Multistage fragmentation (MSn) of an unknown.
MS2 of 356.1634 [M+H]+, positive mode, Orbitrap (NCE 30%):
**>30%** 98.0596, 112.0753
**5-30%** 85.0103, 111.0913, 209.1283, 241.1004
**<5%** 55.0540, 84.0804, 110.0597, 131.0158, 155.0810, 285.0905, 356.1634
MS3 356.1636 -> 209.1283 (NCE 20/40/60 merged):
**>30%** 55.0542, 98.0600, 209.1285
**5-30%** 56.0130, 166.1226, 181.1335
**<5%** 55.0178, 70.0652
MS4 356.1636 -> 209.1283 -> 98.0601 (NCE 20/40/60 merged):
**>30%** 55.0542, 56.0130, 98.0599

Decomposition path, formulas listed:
C16H26N3O4S+ -(C5H9NO2S)-> C11H17N2O2+ -(C6H9NO)-> C5H8NO+
Provide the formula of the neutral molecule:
C16H25N3O4S
Annotation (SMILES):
C(=O)(N1CCCC1)N1CCC(C(=O)NC2CSC(C(=O)O)C2)CC1
